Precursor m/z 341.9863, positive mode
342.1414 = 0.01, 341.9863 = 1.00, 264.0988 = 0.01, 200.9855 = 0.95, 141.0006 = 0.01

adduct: [M+H]+
formula: C13H9Cl2N3O2S
rdbe: 10
groups: sulfonamide, benzene ring, imidazole, aryl chloride
smiles: O=S(=O)(Nc1nc2cc(Cl)c(Cl)cc2[nH]1)c1ccccc1
instrument: Orbitrap ID-X
collision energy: 20% (normalized)
